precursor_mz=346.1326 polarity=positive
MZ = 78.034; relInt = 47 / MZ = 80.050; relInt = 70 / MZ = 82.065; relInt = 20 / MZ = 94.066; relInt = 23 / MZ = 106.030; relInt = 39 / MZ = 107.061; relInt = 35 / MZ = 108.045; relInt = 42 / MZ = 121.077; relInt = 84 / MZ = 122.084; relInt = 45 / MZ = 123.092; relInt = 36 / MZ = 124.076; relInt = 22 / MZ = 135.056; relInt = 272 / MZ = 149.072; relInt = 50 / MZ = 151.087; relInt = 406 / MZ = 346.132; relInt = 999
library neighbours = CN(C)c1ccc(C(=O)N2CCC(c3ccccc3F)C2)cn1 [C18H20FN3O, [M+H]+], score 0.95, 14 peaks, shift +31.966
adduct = [M+H]+
neutral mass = 345.1244
formula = C18H20ClN3O2
fragments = 151.087 C8H11N2O+; 149.072 C8H9N2O+; 135.056 C7H7N2O+; 121.077 C7H9N2+; 80.050 C5H6N+
smiles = CN(C)c1ccc(C(=O)N2CCOC(c3ccc(Cl)cc3)C2)cn1
instrument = Bruker timsTOF Pro 2
collision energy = stepped 20/40/60 eV
ccs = 182.1
